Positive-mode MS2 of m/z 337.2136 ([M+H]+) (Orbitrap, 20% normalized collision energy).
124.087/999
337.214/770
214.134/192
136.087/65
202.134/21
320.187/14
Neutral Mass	336.2062
Candidate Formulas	C19H24N6 (+0.2 ppm), C11H25F5N6 (+0.7 ppm), C16H30F2N2OS (+4.9 ppm); 13 CHNOPSFCl formulas within 5 ppm
Formula	C19H24N6
Smiles	Cc1ccc(C)c(-n2ncc(NCc3nnc4n3CCCC4)c2C)c1
